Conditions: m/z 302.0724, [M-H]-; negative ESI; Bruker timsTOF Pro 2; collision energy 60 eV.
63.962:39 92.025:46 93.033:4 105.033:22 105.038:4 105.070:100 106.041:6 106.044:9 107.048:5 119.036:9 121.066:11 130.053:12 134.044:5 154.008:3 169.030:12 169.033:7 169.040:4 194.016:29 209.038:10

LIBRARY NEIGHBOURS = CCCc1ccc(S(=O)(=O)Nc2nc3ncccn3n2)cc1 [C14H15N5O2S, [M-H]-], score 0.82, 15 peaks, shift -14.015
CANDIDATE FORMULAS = C10H14FN5O3S (-1.5 ppm), C13H13N5O2S (+2.2 ppm), C10H11F2N5O4 (+5.8 ppm), C14H14N3O3P (+7.9 ppm), C8H11F2N9S (-9.7 ppm); 50 CHNOPSFCl formulas within 10 ppm
FORMULA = C13H13N5O2S
FRAGMENTS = 169.033 C8H9O2S-, 119.036 C5H3N4-, 105.070 C8H9-, 63.962 O2S-
SMILES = CCc1ccc(S(=O)(=O)Nc2nc3ncccn3n2)cc1
NAME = 4-ethyl-N-{[1,2,4]triazolo[1,5-a]pyrimidin-2-yl}benzene-1-sulfonamide
